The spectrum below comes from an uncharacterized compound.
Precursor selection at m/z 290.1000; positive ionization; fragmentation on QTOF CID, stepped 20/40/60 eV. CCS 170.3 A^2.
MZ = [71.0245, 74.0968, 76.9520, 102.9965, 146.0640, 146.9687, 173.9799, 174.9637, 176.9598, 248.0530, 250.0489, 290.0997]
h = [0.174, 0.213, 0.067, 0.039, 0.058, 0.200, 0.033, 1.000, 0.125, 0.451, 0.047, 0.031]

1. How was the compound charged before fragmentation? [M+H]+
2. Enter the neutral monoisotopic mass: 289.0919
3. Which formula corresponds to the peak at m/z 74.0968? C4H12N+
4. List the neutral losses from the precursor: C3H6 (propene) to 248.0530
5. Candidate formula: C11H19N3O2S2
6. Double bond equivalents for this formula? 4
7. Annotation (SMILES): C(=O)(CSc1nnc(OC(C)C)s1)NCC(C)C
